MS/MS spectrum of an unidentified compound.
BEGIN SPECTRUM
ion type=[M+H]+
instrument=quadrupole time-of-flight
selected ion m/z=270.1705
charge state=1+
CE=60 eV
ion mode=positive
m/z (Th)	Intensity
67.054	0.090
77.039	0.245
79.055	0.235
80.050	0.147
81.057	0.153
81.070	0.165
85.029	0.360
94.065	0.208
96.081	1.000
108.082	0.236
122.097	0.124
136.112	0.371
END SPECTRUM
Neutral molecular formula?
C14H23NO4
Present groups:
carboxylic acid, amide, piperidine
Deduced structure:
CCOC1CC1C(=O)N1CCCC(CCC(=O)O)C1
